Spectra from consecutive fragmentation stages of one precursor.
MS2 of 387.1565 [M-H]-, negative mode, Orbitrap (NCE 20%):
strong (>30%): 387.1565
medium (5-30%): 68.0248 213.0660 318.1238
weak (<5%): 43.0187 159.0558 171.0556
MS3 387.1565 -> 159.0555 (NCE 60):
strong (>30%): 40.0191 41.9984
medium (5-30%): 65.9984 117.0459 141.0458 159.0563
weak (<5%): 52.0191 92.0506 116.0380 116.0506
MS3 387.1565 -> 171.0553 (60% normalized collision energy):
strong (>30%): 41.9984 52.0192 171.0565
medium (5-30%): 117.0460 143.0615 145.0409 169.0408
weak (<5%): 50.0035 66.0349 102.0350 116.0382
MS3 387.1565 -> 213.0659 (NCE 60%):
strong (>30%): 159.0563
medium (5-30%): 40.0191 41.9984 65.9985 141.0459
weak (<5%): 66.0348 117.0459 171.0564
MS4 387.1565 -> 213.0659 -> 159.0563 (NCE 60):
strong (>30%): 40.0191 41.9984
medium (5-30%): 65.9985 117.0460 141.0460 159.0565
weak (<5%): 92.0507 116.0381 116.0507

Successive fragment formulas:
C21H19N6O2- -(C12H12N4O)-> C9H7N2O-
C21H19N6O2- -(C9H10N4)-> C12H9N2O2- -(C3H2O)-> C9H7N2O-
FORMULA: C21H20N6O2
SMILES: n1(Cc2ccc(NC(=O)CCCc3nc(=O)c4ccccc4[nH]3)cc2)cncn1
